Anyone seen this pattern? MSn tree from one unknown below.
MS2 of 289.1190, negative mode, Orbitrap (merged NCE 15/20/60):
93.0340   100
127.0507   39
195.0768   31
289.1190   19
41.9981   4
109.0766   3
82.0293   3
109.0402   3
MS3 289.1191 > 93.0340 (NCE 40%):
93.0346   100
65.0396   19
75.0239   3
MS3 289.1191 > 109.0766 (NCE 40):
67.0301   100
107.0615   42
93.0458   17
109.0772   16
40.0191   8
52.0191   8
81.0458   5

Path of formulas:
C15H17N2O4- -(C9H12N2O3)-> C6H5O-
C15H17N2O4- -(C9H8O4)-> C6H9N2-
Adduct	[M-H]-
Formula	C15H18N2O4
Smiles	O=C1CCC(NC(=O)CCCOc2ccccc2)C(=O)N1
